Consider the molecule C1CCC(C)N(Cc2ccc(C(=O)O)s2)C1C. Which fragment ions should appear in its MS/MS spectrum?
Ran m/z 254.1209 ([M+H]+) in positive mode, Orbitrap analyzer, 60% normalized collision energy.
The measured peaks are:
BIG PEAKS [>30%]: 113.0053; 141.0002; 97.0103. MID-SIZE PEAKS [5-30%]: 85.0103; 53.0383; 44.9792; 112.1118. SMALL PEAKS [<5%]: 70.0648; 55.0540; 68.9791.
